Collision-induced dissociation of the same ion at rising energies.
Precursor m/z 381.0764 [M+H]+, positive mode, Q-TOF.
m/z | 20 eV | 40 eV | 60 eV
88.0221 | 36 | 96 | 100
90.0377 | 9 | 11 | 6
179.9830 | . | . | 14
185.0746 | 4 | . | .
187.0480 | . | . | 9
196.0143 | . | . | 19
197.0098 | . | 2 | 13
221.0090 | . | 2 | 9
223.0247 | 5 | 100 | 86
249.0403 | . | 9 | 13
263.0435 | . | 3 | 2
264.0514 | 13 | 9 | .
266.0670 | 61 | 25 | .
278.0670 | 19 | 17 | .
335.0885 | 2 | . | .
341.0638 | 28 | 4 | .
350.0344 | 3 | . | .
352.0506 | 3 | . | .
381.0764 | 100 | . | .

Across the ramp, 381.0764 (C14H17ClF3N4OS+) is the base peak at the low end and 88.0221 (C3H6NS+) at the high end.
List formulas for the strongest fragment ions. 341.0638 C14H15ClFN4OS+, 278.0670 C11H12ClF3N3+, 266.0670 C10H12ClF3N3+, 264.0514 C10H10ClF3N3+, 249.0403 C10H9ClF3N2+, 223.0247 C8H7ClF3N2+, 179.9830 C6H2ClF3N+, 90.0377 C3H8NS+
Give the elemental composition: C14H16ClF3N4OS
Proposed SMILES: O=C(C1CSCN1)N1CCN(c2ncc(C(F)(F)F)cc2Cl)CC1
